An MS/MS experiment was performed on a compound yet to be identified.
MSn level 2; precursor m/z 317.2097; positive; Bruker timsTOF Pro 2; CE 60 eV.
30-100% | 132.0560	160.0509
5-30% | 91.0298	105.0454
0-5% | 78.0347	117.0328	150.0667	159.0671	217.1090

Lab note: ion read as [M+H]+, so M = 317.2097 - 1.0073 = 316.2024 Da.
Candidates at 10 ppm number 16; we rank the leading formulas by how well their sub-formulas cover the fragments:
C16H24N6O +4.0 ppm, 100%
C20H28O3 -4.5 ppm, 88%
C11H24F4N6 +8.1 ppm, 36%
C8H26ClFN10 +3.1 ppm, 35%
C15H28F4O2 -0.4 ppm, 34%
Alternative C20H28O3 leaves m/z 159.0671 unexplained; C16H24N6O annotates it as C8H7N4+.
With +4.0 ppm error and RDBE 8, C16H24N6O fits the fragments better than the alternatives.
Which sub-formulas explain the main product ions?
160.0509 C8H6N3O+, loss of C8H19N3
132.0560 C7H6N3+, loss of C9H19N3O
Taken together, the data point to CC(CN1CCN(C)CC1)NC(=O)c1cnc2c(c1)ncn2C (C16H24N6O).
